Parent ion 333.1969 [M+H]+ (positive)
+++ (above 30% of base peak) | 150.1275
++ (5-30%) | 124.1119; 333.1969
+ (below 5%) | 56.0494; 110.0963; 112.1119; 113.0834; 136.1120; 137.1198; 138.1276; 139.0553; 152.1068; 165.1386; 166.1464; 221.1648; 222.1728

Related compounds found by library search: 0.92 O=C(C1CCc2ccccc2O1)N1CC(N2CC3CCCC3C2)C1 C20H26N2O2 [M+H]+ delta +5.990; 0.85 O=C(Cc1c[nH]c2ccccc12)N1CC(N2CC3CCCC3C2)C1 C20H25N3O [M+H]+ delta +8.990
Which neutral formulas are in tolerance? C16H29ClF4 (+0.7 ppm), C19H25FN2O2 (-1.2 ppm), C20H29O2P (-2.7 ppm), C12H22F2N8O (+3.5 ppm), C14H28F4N2S (-3.9 ppm); 15 CHNOPSFCl formulas within 5 ppm
Predicted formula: C19H25FN2O2
Putative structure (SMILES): CC(Oc1ccccc1F)C(=O)N1CC(N2CC3CCCC3C2)C1
Which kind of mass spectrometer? Orbitrap ID-X
CE: NCE 30
